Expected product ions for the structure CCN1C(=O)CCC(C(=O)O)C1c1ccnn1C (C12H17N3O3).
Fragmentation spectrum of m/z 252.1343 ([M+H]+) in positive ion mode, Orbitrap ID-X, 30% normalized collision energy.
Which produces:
46.0652 8 C2H8N+
83.0604 33 C4H7N2+
121.0761 17 C7H9N2+
135.0918 6 C8H11N2+
147.0553 73 C8H7N2O+
161.0710 27 C9H9N2O+
163.0867 27 C9H11N2O+
165.0660 7 C8H9N2O2+
189.0659 100 C10H9N2O2+
208.1446 13 C11H18N3O+
234.1239 12 C12H16N3O2+
252.1343 12 C12H18N3O3+
